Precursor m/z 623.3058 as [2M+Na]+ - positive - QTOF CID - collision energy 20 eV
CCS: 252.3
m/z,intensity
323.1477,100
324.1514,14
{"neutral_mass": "300.1586", "formula": "C16H20N4O2", "fragments": "323.1477 C16H20N4NaO2+"}
